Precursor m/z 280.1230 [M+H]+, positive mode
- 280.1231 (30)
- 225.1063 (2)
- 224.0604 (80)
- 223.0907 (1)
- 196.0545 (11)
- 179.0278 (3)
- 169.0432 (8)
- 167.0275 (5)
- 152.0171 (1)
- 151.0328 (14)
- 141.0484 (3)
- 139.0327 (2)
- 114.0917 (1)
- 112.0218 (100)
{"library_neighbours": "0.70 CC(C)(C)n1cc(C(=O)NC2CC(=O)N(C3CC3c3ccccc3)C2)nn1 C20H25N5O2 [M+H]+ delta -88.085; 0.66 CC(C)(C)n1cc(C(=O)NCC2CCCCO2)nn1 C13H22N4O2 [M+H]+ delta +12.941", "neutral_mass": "279.1154", "formula": "C12H17N5OS", "groups": "amide; thiazole", "smiles": "Cc1csc(CNC(=O)c2cn(C(C)(C)C)nn2)n1", "instrument": "Bruker timsTOF Pro 2", "collision_energy": "20 eV", "ccs": "169.5"}
